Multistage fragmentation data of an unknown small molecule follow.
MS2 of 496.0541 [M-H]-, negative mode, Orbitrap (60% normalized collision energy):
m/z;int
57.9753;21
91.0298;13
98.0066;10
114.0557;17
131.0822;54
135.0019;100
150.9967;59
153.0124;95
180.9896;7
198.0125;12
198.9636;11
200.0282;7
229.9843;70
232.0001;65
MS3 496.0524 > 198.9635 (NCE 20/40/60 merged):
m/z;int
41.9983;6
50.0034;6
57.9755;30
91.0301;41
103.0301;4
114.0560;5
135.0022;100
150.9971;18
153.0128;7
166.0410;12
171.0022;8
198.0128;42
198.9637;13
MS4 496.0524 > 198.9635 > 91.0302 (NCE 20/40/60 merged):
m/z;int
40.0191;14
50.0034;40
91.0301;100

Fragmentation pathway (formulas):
C17H18N7O5S3- -(C11H15N5O3S)-> C6H3N2O2S2-
Formula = C17H19N7O5S3
Smiles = NC(N)=NCCCC(NC(=O)c1sccc1NS(=O)(=O)c1cccc2nsnc12)C(=O)O
